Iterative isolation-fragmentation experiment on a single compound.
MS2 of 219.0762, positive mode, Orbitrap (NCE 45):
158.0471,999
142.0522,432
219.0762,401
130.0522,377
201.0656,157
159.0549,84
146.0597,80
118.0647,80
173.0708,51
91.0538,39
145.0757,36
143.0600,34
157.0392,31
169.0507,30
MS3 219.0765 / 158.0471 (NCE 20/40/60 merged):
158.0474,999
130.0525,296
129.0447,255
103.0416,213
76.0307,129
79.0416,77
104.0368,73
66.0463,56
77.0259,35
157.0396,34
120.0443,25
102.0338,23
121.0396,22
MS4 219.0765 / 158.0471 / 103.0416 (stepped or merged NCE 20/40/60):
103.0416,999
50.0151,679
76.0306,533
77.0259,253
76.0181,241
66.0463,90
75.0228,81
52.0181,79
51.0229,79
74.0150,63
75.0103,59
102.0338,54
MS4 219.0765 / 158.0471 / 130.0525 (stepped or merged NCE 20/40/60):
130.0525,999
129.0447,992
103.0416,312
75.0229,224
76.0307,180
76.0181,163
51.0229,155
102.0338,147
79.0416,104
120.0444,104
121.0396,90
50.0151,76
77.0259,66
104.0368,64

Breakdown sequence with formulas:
C11H11N2O3+, minus C2H5O2 gives C9H6N2O+, minus C2HNO gives C7H5N+
C11H11N2O3+, minus C2H5O2 gives C9H6N2O+, minus CO gives C8H6N2+
Adduct	[M+H]+
Formula	C11H10N2O3
Smiles	COc1ccc(-n2ccc(C(=O)O)n2)cc1
